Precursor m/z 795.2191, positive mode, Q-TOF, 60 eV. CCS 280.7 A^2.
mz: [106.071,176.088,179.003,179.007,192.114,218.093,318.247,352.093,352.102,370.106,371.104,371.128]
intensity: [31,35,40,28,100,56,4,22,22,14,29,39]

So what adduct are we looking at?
[2M+H]+
Formula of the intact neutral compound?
C18H16ClN7O2
Name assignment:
2-chloro-N-[2-methyl-3-(2-oxoimidazolidin-1-yl)phenyl]-4-(1H-1,2,3,4-tetrazol-1-yl)benzamide
Compound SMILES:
C1CNC(=O)N1c1cccc(NC(=O)c2ccc(-n3cnnn3)cc2Cl)c1C
